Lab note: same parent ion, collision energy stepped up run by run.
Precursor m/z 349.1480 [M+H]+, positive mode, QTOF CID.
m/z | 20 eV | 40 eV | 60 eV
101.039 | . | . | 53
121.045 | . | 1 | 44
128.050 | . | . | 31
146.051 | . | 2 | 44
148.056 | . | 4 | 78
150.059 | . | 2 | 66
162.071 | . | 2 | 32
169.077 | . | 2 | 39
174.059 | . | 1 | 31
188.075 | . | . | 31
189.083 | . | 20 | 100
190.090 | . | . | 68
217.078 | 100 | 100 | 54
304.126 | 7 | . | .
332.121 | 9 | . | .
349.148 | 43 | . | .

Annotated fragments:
190.090 C11H11FN2+, 189.083 C11H10FN2+, 188.075 C11H9FN2+, 174.059 C10H7FN2+
From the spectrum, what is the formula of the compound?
C17H18F2N4O2
Compound:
(2S,4R)-1-[4-(3,5-dimethyl-1H-pyrazol-1-yl)-3-fluorobenzoyl]-4-fluoropyrrolidine-2-carboxamide
Can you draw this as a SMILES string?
Cc1cc(C)n(-c2ccc(C(=O)N3CC(F)CC3C(N)=O)cc2F)n1
